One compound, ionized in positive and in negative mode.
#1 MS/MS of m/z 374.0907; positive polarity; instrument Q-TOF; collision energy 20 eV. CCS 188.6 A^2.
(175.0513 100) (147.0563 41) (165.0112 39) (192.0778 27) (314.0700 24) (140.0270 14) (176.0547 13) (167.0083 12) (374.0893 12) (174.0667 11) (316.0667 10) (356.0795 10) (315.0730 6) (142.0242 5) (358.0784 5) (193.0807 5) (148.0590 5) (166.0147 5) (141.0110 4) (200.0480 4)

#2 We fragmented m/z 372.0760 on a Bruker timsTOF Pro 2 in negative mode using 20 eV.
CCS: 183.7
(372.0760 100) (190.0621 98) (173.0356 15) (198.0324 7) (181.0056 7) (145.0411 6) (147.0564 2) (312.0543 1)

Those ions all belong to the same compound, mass 373.0834 from 374.0907 as [M+H]+; 373.0833 from 372.0760 as [M-H]-.
FORMULA: C18H16ClN3O4
FRAGMENTS: from the [M+H]+ precursor, 356.0795 C18H15ClN3O3+, 314.0700 C16H13ClN3O2+, 174.0667 C9H8N3O+, 165.0112 C9H6ClO+, 140.0270 C7H7ClN+
SMILES: O=C(O)CC(NC(=O)Cn1c(=O)[nH]c2ccccc21)c1cccc(Cl)c1
